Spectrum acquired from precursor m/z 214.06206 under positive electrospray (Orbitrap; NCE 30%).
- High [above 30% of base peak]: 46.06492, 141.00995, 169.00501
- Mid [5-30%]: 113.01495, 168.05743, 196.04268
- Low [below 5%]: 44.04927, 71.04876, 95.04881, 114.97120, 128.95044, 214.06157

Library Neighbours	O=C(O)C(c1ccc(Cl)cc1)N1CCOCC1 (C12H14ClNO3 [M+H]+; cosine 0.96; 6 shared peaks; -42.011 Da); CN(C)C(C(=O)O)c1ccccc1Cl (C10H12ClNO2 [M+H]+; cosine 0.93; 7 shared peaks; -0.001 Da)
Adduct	[M+H]+
Neutral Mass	213.0557
Formula	C10H12ClNO2
Fragments	169.00501 C8H6ClO2+, 141.00995 C7H6ClO+, 46.06492 C2H8N+
Groups	carboxylic acid, tertiary amine, benzene ring, aryl chloride
Smiles	CN(C)C(C(=O)O)c1ccc(Cl)cc1
